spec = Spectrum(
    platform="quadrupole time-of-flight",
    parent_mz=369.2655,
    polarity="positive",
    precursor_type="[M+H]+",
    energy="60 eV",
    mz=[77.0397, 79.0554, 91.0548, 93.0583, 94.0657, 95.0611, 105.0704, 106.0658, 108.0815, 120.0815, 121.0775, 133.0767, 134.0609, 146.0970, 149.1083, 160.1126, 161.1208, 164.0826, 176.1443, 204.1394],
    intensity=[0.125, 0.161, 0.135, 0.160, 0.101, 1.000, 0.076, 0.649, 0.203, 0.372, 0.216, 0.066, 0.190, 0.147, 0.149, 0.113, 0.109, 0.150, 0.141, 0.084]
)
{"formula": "C22H32N4O", "name": "N-(2,2-dimethylpropyl)-2-methyl-3-[4-(3-methyl-1H-pyrazol-4-yl)piperidine-1-carbonyl]aniline", "smiles": "Cc1n[nH]cc1C1CCN(C(=O)c2cccc(NCC(C)(C)C)c2C)CC1"}
